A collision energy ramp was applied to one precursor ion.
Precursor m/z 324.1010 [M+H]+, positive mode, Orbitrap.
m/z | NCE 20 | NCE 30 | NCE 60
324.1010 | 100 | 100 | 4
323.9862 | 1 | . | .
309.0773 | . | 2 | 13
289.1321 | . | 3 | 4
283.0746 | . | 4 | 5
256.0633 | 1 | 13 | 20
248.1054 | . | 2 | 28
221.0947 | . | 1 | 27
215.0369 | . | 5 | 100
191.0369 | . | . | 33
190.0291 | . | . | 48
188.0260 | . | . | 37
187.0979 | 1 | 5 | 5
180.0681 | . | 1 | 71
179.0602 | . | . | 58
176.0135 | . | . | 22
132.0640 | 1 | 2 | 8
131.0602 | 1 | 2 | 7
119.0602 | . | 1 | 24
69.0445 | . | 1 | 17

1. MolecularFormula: C17H14ClN5
2. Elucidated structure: Cc1cc(-n2ccnc2)n2nc(C)c(-c3ccc(Cl)cc3)c2n1
